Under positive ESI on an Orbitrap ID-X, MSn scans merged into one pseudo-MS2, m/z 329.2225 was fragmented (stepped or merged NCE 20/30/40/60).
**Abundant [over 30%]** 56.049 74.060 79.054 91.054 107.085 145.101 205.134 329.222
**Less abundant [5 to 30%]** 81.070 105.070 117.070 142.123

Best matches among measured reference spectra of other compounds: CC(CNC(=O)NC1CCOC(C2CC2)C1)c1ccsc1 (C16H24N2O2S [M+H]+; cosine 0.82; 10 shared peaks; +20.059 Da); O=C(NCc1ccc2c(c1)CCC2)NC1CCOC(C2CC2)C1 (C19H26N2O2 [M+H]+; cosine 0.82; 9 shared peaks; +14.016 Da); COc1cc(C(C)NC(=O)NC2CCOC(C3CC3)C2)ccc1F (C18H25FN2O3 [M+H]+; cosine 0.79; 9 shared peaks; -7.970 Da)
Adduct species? [M+H]+
Which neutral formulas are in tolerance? C20H28N2O2 (+0.4 ppm), C10H26F2N8O2 (+1.7 ppm), C15H31F3N2S (-2.4 ppm), C15H28F4N2O (+4.4 ppm); 11 CHNOPSFCl formulas within 5 ppm
Empirical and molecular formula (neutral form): C20H28N2O2
Precursor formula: C20H29N2O2+
Annotate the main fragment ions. 145.101 C11H13+, 79.054 C6H7+, 74.060 C3H8NO+
Give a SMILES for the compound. CC1(C)CC(NC(=O)NC2CCOC(C3CC3)C2)c2ccccc21
Compound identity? 1-(2-cyclopropyloxan-4-yl)-3-(3,3-dimethyl-2,3-dihydro-1H-inden-1-yl)urea
